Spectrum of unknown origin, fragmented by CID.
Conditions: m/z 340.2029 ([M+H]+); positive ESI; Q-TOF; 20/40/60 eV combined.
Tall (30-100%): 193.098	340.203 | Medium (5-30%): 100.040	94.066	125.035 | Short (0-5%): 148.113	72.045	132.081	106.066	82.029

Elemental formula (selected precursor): C20H26N3O2+
Can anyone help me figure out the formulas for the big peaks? 193.098 C10H13N2O2+; 148.113 C10H14N+; 125.035 C5H5N2O2+; 94.066 C6H8N+; 72.045 C3H6NO+
Elemental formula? C20H25N3O2
Candidate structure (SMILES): CC1(C)CN(C(=O)CCc2nnc(C3CCCC3)o2)c2ccccc21
